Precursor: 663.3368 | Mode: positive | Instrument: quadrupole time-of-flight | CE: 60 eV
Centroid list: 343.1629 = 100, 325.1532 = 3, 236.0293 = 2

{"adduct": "[2M+Na]+", "formula": "C17H24N2O4"}
